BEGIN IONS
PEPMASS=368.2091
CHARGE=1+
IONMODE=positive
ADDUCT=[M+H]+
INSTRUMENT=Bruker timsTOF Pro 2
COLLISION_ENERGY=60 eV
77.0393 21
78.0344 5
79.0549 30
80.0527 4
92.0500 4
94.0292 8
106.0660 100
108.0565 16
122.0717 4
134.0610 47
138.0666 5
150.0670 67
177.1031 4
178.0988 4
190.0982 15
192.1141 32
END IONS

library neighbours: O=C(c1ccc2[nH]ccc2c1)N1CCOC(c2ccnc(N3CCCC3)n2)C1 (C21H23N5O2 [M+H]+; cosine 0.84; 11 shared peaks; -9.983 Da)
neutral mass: 367.2008
formula: C20H25N5O2
fragments: 192.1141 C10H14N3O+; 190.0982 C10H12N3O+; 150.0670 C7H8N3O+; 134.0610 C8H8NO+; 108.0565 C5H6N3+; 106.0660 C7H8N+; 94.0292 C5H4NO+; 77.0393 C6H5+
smiles: O=C(c1cccn1C1CC1)N1CCOC(c2ccnc(N3CCCC3)n2)C1
